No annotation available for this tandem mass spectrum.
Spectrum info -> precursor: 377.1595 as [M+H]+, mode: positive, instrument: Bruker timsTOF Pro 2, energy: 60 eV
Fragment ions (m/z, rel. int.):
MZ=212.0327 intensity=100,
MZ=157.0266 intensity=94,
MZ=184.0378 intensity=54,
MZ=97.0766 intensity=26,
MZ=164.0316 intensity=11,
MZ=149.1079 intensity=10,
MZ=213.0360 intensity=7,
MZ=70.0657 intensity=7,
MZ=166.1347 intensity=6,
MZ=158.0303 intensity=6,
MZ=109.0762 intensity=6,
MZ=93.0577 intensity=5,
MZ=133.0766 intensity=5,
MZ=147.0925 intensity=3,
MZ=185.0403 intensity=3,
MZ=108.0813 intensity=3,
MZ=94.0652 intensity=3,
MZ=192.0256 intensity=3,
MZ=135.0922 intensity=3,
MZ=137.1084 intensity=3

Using [M+H]+, the arithmetic 377.1595 - 1.0073 gives 376.1522 Da for M.
formula_candidates=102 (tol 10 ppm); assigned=C19H19F3N4O; error=+3.0 ppm; rdbe=11
Identify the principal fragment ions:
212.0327 C10H5F3NO+, loss of C9H15N3
184.0378 C9H5F3N+, loss of C10H15N3O
149.1079 C9H13N2+, loss of C10H7F3N2O
109.0762 C6H9N2+, loss of C13H11F3N2O
108.0813 C7H10N+, loss of C12H10F3N3O
97.0766 C5H9N2+, loss of C14H11F3N2O
70.0657 C4H8N+, loss of C15H12F3N3O; pyrrolinium (proline/pyrrolidine immonium)
Portions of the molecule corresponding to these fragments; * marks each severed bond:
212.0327 *C(=O)c1cc2ccc(C(F)(F)F)cc2[nH]1
184.0378 *c1cc2ccc(C(F)(F)F)cc2[nH]1
149.1079 *CCCC(*)c1cn(C)nc1C
109.0762 *C(*)c1cn(C)nc1C
Conclusion: 2-[2-(1,3-dimethyl-1H-pyrazol-4-yl)pyrrolidine-1-carbonyl]-6-(trifluoromethyl)-1H-indole, C19H19F3N4O, Cc1nn(C)cc1C1CCCN1C(=O)c1cc2ccc(C(F)(F)F)cc2[nH]1.
